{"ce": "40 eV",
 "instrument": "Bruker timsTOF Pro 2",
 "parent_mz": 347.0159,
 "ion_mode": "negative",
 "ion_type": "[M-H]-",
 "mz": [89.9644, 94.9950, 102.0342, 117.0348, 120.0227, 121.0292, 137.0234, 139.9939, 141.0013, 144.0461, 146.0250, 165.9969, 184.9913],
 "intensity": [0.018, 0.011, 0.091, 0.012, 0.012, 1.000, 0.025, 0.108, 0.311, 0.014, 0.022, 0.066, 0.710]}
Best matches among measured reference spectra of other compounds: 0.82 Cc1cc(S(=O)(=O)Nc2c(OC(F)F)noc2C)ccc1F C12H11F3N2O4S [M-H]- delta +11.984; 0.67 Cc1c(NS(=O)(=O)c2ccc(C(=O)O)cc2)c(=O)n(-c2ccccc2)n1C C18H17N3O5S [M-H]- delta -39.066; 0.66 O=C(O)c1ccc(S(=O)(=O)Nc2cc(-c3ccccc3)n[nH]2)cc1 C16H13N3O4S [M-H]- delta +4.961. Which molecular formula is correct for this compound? C12H10F2N2O6S. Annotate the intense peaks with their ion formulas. 184.9913 C7H5O4S-, 165.9969 C7H4NO2S-, 141.0013 C6H5O2S-, 139.9939 C6H4O2S-, 121.0292 C7H5O2-. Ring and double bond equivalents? 8. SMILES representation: Cc1onc(OC(F)F)c1NS(=O)(=O)c1cccc(C(=O)O)c1.
